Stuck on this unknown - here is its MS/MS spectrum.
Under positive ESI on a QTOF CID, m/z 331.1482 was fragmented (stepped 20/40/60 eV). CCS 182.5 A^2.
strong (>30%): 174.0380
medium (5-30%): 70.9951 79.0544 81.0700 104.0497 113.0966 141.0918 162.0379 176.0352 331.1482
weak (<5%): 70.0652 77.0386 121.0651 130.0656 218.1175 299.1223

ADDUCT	[M+H]+
FORMULA	C18H22N2O2S
NAME	1-(2-methoxyethyl)-N-[(2-phenyl-1,3-thiazol-5-yl)methyl]cyclobutane-1-carboxamide
SMILES	COCCC1(C(=O)NCc2cnc(-c3ccccc3)s2)CCC1
